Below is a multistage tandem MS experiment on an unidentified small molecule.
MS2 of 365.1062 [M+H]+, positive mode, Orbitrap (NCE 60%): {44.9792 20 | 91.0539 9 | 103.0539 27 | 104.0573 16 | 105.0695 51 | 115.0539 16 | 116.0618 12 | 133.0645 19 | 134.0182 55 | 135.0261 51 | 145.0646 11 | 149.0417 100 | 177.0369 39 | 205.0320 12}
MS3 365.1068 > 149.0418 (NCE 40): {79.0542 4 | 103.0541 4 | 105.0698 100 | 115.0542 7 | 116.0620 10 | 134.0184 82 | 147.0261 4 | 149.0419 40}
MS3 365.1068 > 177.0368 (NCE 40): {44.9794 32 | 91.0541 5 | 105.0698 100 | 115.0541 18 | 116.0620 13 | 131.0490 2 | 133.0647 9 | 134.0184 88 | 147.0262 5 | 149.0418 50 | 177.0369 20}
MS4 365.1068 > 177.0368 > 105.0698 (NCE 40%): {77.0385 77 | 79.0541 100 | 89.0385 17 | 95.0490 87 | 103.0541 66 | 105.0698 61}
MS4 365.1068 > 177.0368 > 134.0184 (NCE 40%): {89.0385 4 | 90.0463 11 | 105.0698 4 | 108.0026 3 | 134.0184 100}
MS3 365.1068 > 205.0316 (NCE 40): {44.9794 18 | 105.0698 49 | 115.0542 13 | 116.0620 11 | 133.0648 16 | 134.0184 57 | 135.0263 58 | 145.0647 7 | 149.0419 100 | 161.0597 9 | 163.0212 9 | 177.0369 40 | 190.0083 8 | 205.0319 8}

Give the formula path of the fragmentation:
C19H17N4O2S+ -(C10H8N4O2)-> C9H9S+
C19H17N4O2S+ -(C9H8N4O)-> C10H9OS+ -(C2H3O)-> C8H6S+
C19H17N4O2S+ -(C8H8N4)-> C11H9O2S+
1. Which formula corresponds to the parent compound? C19H16N4O2S
2. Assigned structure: Cc1ccc(-n2nnnc2SCc2cc(=O)oc3cc(C)ccc23)cc1
